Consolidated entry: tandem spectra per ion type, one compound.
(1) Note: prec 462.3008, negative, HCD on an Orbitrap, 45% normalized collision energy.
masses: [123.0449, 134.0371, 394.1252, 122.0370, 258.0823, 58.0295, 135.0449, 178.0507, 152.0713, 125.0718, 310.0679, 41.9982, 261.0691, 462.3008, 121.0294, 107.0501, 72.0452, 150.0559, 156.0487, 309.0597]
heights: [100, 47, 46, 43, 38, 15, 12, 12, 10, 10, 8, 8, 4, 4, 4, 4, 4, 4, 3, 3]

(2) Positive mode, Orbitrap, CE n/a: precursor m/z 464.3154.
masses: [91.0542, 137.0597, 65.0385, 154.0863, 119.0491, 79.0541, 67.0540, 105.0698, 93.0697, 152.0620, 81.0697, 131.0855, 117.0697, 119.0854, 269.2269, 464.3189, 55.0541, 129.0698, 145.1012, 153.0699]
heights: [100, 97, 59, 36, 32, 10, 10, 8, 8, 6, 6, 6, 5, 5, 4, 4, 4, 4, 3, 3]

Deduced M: 463.3081 from 462.3008 as [M-H]-, 463.3081 from 464.3154 as [M+H]+.
Determine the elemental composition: C30H41NO3
Key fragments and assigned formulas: from the [M+H]+ precursor, 154.0863 C8H12NO2+; 137.0597 C8H9O2+; 119.0491 C8H7O+; 91.0542 C7H7+; 65.0385 C5H5+
Annotation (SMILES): C(C=CCC=CCC=CCC=CCC=CCC=CCC)CC(=O)NCCc1ccc(O)c(O)c1
Name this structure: dopamine-C22:6
